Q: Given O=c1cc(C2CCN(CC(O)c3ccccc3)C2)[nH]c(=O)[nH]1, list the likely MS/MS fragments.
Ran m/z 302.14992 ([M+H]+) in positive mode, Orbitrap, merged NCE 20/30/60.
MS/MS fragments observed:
| m/z | rel. int. |
|---|---|
| 68.04942 | 108 |
| 79.05417 | 107 |
| 82.06506 | 65 |
| 91.05418 | 86 |
| 94.06510 | 83 |
| 95.04911 | 91 |
| 103.05418 | 862 |
| 105.06987 | 68 |
| 110.06003 | 180 |
| 121.06477 | 501 |
| 122.06003 | 114 |
| 130.06515 | 71 |
| 132.08085 | 68 |
| 153.06588 | 518 |
| 165.06602 | 111 |
| 182.09240 | 999 |
| 284.13945 | 777 |
| 302.14991 | 216 |
